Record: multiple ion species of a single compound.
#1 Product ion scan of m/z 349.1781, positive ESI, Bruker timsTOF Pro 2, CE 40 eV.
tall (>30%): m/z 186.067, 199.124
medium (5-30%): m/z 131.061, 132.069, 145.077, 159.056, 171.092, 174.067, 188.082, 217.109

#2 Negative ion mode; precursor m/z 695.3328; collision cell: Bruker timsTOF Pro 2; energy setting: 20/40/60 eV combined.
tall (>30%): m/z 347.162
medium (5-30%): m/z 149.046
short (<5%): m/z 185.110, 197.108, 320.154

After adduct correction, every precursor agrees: 348.1708 from 349.1781 as [M+H]+; 348.1700 from 695.3328 as [2M-H]-.
formula	C19H20N6O
fragments	from the [2M-H]- precursor, 347.162 C19H19N6O-, 149.046 C6H5N4O-
smiles	Cc1noc2ncnc(N3CCC(Cc4nc5ccccc5[nH]4)CC3)c12
